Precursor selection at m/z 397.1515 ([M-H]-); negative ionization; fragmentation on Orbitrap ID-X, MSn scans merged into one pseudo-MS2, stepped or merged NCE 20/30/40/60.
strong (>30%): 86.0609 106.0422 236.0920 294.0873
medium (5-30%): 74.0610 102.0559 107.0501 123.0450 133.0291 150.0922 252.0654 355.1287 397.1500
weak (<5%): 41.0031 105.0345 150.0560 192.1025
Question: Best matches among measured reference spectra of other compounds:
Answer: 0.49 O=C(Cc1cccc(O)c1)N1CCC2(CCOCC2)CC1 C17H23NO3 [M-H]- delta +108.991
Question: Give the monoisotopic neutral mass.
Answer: 398.1590
Question: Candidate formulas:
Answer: C12H23F5N4O5 (-0.2 ppm), C20H22N4O5 (-0.6 ppm), C16H26F3N2O4P (+1.4 ppm), C26H20F2N2 (-1.7 ppm); 60 CHNOPSFCl formulas within 5 ppm
Question: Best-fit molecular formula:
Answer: C20H22N4O5
Question: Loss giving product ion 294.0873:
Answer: C4H9NO2
Question: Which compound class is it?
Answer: Phenylpropanoids and polyketides / Depsides and depsidones
Question: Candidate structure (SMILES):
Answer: CN(C)C(=O)COC(=O)Cc1ccc(OC(=O)c2ccc(N=C(N)N)cc2)cc1
Question: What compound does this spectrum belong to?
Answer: Camostat Mesilate
